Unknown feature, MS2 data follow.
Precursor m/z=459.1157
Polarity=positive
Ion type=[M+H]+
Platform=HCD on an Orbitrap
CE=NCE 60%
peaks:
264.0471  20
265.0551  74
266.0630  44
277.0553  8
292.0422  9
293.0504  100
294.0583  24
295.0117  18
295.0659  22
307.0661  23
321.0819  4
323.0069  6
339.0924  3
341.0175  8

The [M+H]+ assignment implies a neutral mass of 459.1157 - 1.0073 = 458.1084 Da.
185 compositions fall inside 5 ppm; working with C21H22N4O4S2 (+0.4 ppm; RDBE 13).
Peak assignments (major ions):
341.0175 C15H9N4O2S2+, loss of C6H14O2
323.0069 C15H7N4OS2+, loss of C6H16O3
307.0661 C16H11N4OS+, loss of C5H12O3S
295.0659 C15H11N4OS+, loss of C6H12O3S
295.0117 C14H7N4S2+, loss of C7H16O4
293.0504 C15H9N4OS+, loss of C6H14O3S
265.0551 C14H9N4S+, loss of C7H14O4S
Matched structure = RIP2 kinase inhibitor 1, C21H22N4O4S2, CC(C)(C)S(=O)(=O)c1cc2c(Nc3ccc4scnc4c3)ncnc2cc1OCCO
What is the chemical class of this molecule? Organoheterocyclic compounds > Diazanaphthalenes > Benzodiazines
